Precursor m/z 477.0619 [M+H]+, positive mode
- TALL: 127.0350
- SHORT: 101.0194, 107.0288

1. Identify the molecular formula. C22H19BrF2N2O3
2. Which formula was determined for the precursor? C22H20BrF2N2O3+
3. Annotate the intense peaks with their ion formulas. 127.0350 C7H5F2+
4. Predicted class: Benzene and substituted derivatives / Benzoic acids and derivatives
5. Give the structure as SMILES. CNC(=O)c1ccc(C)c(-n2c(C)cc(OCc3ccc(F)cc3F)c(Br)c2=O)c1
6. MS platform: Orbitrap ID-X
7. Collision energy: NCE 60%
